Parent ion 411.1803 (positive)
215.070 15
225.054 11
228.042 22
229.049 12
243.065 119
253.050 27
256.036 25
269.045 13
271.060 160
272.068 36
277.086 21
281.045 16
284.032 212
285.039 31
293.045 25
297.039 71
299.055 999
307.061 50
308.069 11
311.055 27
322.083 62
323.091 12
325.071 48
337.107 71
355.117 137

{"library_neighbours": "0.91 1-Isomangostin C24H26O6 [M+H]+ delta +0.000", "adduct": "[M+H]+", "formula": "C24H26O6", "precursor_ion": "C24H27O6+", "fragments": "355.117 C20H19O6+; 337.107 C20H17O5+; 322.083 C19H14O5+; 299.055 C16H11O6+; 297.039 C16H9O6+; 284.032 C15H8O6+; 271.060 C15H11O5+; 243.065 C14H11O4+", "class": "Organoheterocyclic compounds > Benzopyrans", "groups": "phenol, methoxy, benzene ring, prenyl", "name": "3-isomangostin", "smiles": "c12cc3c(c(O)c1c(=O)c1c(CC=C(C)C)c(OC)c(O)cc1o2)CCC(C)(C)O3", "reported_from": "Garcinia mangostana, Garcinia morella, among others", "instrument": "Orbitrap ID-X", "collision_energy": "NCE 60"}
